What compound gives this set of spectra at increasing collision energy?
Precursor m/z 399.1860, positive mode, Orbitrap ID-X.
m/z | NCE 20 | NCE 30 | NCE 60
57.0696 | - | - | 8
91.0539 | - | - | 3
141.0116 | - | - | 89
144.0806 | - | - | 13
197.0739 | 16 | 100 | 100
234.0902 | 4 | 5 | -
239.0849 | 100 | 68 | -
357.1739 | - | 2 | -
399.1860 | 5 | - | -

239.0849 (C11H15N2O2S+) rules the low-energy spectrum, and 197.0739 (C9H13N2OS+) rules the high-energy one.
Adduct	[M+H]+
Fragments	239.0849 C11H15N2O2S+; 197.0739 C9H13N2OS+; 144.0806 C10H10N+; 141.0116 C5H5N2OS+
Formula	C21H26N4O2S
Class	Organoheterocyclic compounds > Indoles and derivatives > Indoles
Smiles	CC(=O)N(CC(C)C)c1nc(C)c(C(=O)NCCc2c[nH]c3ccccc23)s1
